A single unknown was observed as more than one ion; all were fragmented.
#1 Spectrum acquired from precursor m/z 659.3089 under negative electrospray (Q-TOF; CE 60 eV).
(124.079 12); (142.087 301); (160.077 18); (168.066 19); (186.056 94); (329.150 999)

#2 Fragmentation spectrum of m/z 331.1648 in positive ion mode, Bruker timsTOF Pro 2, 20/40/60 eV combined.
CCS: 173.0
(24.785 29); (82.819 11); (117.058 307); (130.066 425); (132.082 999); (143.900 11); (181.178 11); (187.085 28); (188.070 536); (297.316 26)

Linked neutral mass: 330.1581 from 659.3089 as [2M-H]-, 330.1575 from 331.1648 as [M+H]+
1. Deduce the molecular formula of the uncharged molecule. C18H22N2O4
2. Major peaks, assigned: from the [2M-H]- precursor, 329.150 C18H21N2O4-, 186.056 C11H8NO2-, 142.087 C7H12NO2-
3. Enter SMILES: O=C(CN1C(=O)CCc2ccccc21)NC1CCC(C(=O)O)CC1
4. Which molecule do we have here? 4-[2-(2-oxo-1,2,3,4-tetrahydroquinolin-1-yl)acetamido]cyclohexane-1-carboxylic acid
